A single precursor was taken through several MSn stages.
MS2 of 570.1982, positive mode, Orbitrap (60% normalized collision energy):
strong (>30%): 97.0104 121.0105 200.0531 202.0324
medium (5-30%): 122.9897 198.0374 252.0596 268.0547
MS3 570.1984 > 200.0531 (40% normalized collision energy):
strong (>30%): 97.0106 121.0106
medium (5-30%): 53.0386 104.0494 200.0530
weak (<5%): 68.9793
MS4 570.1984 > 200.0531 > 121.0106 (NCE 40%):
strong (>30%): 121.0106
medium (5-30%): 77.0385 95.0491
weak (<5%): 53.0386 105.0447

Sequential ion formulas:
C31H32N5O2S2+ -(C19H22N4O2S)-> C12H10NS+
Adduct	[M+H]+
Formula	C31H31N5O2S2
Smiles	COCCCc1sc(-c2ccccc2)nc1C(=O)Nc1ccccc1-c1nc2cc(CN3CCCC3)cnc2s1
